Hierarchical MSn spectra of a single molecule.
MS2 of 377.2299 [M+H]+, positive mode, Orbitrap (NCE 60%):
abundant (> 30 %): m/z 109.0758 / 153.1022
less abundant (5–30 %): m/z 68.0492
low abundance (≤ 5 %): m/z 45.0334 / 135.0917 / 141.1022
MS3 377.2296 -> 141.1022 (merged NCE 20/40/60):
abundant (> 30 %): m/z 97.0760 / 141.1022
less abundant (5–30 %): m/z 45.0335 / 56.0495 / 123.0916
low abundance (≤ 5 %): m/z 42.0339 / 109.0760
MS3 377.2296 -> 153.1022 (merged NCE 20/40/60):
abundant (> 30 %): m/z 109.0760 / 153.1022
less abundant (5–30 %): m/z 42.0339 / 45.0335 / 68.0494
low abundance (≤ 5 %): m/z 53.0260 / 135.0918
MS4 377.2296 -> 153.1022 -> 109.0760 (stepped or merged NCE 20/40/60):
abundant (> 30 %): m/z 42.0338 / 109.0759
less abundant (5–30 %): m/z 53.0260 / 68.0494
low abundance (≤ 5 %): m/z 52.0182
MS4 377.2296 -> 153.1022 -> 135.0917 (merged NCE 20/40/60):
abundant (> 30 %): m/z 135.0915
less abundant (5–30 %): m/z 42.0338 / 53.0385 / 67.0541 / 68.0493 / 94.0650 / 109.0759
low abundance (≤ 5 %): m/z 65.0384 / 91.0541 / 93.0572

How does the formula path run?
C18H29N6O3+ -(C11H16N4O2)-> C7H13N2O+
C18H29N6O3+ -(C10H16N4O2)-> C8H13N2O+ -(C2H4O)-> C6H9N2+
C18H29N6O3+ -(C10H16N4O2)-> C8H13N2O+ -(H2O)-> C8H11N2+
- Best-fit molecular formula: C18H28N6O3
- Compound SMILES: Cc1nn(CCO)c(C)c1CNC1CCN(c2cc(=O)n(C)c(=O)n2C)C1
